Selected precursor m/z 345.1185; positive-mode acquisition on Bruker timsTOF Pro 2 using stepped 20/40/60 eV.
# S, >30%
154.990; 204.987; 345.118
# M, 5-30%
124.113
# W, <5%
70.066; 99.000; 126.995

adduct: [M+H]+
formula: C16H19ClF2N2O2
groups: amide; tertiary amine; benzene ring; pyrrolidine; aryl chloride
smiles: O=C(NC1CC(N2CCCC2)C1)c1ccc(OC(F)F)c(Cl)c1
